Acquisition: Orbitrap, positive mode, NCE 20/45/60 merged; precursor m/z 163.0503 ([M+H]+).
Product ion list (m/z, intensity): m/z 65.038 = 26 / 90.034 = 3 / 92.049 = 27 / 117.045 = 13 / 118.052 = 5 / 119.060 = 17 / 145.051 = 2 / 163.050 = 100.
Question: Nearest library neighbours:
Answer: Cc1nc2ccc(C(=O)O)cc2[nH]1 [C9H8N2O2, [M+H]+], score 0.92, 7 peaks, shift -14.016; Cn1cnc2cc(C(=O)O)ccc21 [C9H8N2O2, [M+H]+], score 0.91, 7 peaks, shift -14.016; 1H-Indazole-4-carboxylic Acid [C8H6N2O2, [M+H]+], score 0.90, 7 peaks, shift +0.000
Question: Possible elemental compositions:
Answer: C8H6N2O2 (+0.6 ppm)
Question: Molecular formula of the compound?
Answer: C8H6N2O2
Question: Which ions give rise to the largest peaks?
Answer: 119.060 C7H7N2+; 118.052 C7H6N2+; 117.045 C7H5N2+
Question: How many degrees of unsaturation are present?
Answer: 7
Question: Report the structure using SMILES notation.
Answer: O=C(O)c1ccc2nc[nH]c2c1
